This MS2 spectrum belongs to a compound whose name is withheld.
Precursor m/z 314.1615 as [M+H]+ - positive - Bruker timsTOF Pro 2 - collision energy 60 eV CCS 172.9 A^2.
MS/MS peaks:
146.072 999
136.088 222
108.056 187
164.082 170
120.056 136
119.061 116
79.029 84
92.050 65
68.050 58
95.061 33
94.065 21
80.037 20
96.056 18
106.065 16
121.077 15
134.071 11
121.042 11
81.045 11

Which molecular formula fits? C16H19N5O2
What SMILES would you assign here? Cc1ccnc(CNC(=O)C2CC(O)CN2c2ccncn2)c1
